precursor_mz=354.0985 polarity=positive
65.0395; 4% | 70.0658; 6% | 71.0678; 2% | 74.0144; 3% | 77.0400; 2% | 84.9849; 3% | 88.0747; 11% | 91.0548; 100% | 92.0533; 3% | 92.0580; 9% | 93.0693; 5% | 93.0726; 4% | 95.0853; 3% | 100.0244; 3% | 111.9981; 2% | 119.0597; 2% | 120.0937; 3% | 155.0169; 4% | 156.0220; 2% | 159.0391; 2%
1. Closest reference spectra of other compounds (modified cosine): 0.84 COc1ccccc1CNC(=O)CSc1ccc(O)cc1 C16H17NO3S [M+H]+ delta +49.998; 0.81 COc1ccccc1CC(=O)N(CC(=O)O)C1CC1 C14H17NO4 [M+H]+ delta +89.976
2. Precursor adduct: [M+Na]+
3. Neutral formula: C14H21NO6S
4. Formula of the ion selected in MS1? C14H21NNaO6S+
5. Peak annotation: 155.0169 C7H7O2S+, 91.0548 C7H7+, 70.0658 C4H8N+, 65.0395 C5H5+
6. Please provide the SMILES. COCC(CCO)NS(=O)(=O)c1cccc(C(=O)OC)c1C
7. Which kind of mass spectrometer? Bruker timsTOF Pro 2
8. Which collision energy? 60 eV
9. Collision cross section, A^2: 181.8
